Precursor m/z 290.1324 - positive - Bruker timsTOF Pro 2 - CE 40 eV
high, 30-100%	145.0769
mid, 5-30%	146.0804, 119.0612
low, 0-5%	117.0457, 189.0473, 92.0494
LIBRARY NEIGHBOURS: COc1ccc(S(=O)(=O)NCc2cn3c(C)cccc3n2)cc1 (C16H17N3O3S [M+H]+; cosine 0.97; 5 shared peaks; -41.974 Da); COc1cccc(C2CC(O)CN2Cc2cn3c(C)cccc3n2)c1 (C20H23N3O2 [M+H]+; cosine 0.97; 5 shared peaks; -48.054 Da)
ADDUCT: [M+H-H2O]+
CANDIDATE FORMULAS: C15H21N3O2S (+0.8 ppm), C12H20ClF2N5 (-6.0 ppm), C9H21ClF3N5O (-9.7 ppm); 31 CHNOPSFCl formulas within 10 ppm
FORMULA: C15H21N3O2S
SMILES: Cc1cccc2nc(CS(=O)CC(=O)NC(C)(C)C)cn12
